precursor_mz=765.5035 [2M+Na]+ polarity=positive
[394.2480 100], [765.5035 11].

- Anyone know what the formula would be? C22H33N3O2
- Instrument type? Bruker timsTOF Pro 2
- Energy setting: 20 eV
- CCS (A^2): 294.2
